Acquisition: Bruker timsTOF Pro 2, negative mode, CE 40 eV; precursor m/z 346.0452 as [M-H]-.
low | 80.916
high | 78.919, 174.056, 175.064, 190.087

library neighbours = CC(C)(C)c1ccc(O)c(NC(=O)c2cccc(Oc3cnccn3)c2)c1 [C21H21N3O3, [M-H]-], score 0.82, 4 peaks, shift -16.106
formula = C17H18BrNO2
diagnostic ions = 78.919 = bromide
smiles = O=C(Nc1cc(C(C)(C)C)ccc1O)c1ccccc1Br
name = 2-bromo-N-(5-tert-butyl-2-hydroxyphenyl)benzamide
